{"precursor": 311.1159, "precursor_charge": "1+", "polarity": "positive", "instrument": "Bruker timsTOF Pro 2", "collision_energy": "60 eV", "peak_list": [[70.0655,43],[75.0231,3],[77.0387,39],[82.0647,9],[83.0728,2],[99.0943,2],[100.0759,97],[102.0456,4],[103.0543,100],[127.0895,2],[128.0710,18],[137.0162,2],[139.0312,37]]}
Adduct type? [M+H]+
Exact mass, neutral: 310.1084
Candidate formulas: C15H19ClN2O3 (+0.7 ppm), C9H14N10OS (+4.3 ppm), C13H15F5N2O (-5.9 ppm), C10H19FN4O4S (-8.0 ppm), C12H18F3N2O2P (+9.1 ppm); 44 CHNOPSFCl formulas within 10 ppm
MolecularFormula: C15H19ClN2O3
Write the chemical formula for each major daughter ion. 139.0312 C8H8Cl+, 128.0710 C6H10NO2+, 103.0543 C8H7+, 102.0456 C8H6+, 100.0759 C5H10NO+, 82.0647 C5H8N+, 77.0387 C6H5+, 70.0655 C4H8N+
Peaks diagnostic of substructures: 77.0387 = phenyl, 70.0655 = pyrrolinium (proline/pyrrolidine immonium)
Identify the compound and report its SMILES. C1CCN(CC(=O)NC(C)c2ccccc2Cl)C1C(=O)O
